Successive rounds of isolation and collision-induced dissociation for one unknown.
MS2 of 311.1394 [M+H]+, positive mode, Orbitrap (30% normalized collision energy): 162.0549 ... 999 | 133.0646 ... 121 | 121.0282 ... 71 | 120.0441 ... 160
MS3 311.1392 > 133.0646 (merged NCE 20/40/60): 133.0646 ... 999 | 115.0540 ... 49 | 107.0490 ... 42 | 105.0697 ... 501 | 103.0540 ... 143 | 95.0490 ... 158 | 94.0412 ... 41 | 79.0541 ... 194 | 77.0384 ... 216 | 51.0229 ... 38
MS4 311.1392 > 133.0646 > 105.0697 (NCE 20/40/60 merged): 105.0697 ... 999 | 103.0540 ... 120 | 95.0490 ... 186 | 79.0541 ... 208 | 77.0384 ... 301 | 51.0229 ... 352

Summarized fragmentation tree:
C18H19N2O3+ -(C9H10N2O2)-> C9H9O+ -(CO)-> C8H9+
{"formula": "C18H18N2O3", "name": "N-[(2,3-dihydro-1-benzofuran-3-yl)methyl]-4-acetamidobenzamide", "smiles": "CC(=O)Nc1ccc(C(=O)NCC2COc3ccccc32)cc1"}
